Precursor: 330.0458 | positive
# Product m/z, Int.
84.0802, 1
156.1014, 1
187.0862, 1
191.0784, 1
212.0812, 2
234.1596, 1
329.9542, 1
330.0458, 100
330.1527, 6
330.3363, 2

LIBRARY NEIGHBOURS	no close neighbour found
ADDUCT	[M+H]+
FORMULA	C16H12ClN3OS
PRECURSOR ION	C16H13ClN3OS+
GROUPS	amide, benzene ring, thiophene, pyrimidine, aryl chloride
NAME	5-chloro-N-[2-(4-methylphenyl)pyrimidin-5-yl]thiophene-2-carboxamide
SMILES	Cc1ccc(-c2ncc(NC(=O)c3ccc(Cl)s3)cn2)cc1
INSTRUMENT	Orbitrap ID-X
COLLISION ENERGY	NCE 20
